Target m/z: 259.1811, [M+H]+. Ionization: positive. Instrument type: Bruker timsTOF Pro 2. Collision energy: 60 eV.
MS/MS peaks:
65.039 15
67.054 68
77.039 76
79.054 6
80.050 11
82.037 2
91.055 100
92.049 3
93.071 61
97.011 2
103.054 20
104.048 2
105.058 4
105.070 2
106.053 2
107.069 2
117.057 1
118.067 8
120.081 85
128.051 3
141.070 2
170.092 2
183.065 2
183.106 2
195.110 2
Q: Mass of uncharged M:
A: 258.1732
Q: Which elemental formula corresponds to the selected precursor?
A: C16H23N2O+
Q: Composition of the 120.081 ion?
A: C8H10N+
Q: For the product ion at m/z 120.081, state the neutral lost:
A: C8H13NO
Q: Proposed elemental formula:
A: C16H22N2O
Q: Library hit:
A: N-{5-[(dimethylamino)methyl]-2-methylphenyl}cyclopent-3-ene-1-carboxamide
Q: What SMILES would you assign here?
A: Cc1ccc(CN(C)C)cc1NC(=O)C1CC=CC1
